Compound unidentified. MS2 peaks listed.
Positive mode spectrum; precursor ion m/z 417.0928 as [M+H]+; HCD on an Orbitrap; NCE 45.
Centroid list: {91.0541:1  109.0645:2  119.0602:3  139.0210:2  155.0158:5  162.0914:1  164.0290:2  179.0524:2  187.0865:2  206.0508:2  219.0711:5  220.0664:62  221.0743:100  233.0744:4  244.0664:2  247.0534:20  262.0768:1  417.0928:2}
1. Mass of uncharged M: 416.0864
2. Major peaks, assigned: 247.0534 C12H11N2O2S+; 221.0743 C11H13N2OS+; 220.0664 C11H12N2OS+
3. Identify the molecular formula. C20H20N2O4S2
4. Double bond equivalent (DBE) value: 12
5. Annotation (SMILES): COc1ccc(-c2nc(NC(=O)CS(=O)(=O)c3ccc(C)cc3)sc2C)cc1
